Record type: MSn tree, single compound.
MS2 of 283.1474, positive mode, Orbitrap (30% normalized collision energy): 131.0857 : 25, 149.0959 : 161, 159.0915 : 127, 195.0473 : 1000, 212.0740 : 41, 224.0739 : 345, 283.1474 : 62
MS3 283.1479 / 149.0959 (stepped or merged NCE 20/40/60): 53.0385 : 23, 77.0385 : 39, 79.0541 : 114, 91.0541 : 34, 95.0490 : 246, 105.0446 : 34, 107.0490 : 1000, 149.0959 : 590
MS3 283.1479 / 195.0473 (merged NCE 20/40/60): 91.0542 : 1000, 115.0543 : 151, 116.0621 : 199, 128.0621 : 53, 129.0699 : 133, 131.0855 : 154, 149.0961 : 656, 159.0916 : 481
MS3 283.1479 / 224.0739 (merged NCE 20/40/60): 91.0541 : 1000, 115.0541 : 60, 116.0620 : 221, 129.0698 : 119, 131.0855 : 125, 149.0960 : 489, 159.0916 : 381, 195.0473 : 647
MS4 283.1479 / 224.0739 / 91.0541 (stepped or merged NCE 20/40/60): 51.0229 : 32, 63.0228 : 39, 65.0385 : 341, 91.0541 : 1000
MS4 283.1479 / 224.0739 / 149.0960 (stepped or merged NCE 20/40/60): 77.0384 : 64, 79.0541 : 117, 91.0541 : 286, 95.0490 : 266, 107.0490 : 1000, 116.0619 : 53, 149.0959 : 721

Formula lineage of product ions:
C14H23N2O2S+, minus C4H12N2 gives C10H11O2S+
C14H23N2O2S+, minus C3H9N gives C11H14NO2S+, minus C4H7NO2S gives C7H7+
Question: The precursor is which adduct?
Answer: [M+H]+
Question: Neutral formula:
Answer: C14H22N2O2S
Question: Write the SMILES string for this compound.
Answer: CC(N)CCNS(=O)(=O)c1ccc2c(c1)CCCC2
